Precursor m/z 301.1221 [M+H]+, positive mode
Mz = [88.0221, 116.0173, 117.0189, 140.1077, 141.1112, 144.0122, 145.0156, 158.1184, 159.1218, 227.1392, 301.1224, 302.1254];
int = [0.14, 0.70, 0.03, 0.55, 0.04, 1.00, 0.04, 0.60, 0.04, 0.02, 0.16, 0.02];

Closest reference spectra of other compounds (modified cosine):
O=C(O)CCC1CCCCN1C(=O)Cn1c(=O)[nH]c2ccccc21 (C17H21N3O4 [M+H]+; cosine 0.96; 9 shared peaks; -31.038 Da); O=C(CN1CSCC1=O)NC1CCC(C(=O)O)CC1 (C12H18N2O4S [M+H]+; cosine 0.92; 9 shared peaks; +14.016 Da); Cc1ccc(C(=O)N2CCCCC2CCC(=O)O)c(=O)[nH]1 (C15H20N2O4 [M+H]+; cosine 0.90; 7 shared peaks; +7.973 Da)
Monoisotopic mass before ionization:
300.1144
Which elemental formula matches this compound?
C13H20N2O4S
Predicted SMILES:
O=C(O)CCC1CCCCN1C(=O)CN1CSCC1=O
Instrument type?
Bruker timsTOF Pro 2
Collision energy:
20 eV
Collision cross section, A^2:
164.3
